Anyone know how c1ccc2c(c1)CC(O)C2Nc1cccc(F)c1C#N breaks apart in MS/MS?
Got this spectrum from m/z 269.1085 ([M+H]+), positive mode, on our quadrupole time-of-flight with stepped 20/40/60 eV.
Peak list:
| m/z | rel. int. | ion |
|---|---|---|
| 90.0344 | 26 |  |
| 110.0406 | 26 | C6H5FN+ |
| 115.0547 | 81 | C9H7+ |
| 132.0812 | 31 | C9H10N+ |
| 133.0653 | 50 | C9H9O+ |
| 137.0513 | 28 | C7H6FN2+ |
| 138.0354 | 100 |  |
| 269.1090 | 86 | C16H14FN2O+ |
